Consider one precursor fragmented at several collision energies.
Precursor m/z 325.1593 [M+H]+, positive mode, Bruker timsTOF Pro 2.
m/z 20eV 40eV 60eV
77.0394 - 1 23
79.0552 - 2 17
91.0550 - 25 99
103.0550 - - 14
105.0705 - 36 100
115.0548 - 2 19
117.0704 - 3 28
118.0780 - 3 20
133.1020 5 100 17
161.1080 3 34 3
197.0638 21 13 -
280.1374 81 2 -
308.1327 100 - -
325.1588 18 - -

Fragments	308.1327 C16H22NO3S+, 280.1374 C15H22NO2S+, 197.0638 C10H13O2S+, 133.1020 C10H13+, 118.0780 C9H10+, 117.0704 C9H9+, 115.0548 C9H7+, 79.0552 C6H7+
Formula	C16H24N2O3S
Smiles	CC1CN(S(=O)(=O)c2ccc(C(C)(C)C)cc2)CC1C(N)=O
